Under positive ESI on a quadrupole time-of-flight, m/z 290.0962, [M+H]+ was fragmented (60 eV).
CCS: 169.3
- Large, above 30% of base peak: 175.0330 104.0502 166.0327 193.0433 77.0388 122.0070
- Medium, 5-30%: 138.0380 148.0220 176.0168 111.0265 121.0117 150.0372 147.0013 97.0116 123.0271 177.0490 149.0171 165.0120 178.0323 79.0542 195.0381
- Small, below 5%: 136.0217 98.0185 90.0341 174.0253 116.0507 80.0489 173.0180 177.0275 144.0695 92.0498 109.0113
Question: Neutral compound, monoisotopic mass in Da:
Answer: 289.0885
Question: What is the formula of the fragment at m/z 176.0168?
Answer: C9H6NOS+
Question: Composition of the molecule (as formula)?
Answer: C14H15N3O2S
Question: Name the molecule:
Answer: N-(prop-2-en-1-yl)-2-{7-thia-9,11-diazatricyclo[6.4.0.0,2,6]dodeca-1(12),2(6),8,10-tetraen-12-yloxy}acetamide
Question: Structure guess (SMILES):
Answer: C(=C)CNC(=O)COc1ncnc2sc3c(c12)CCC3
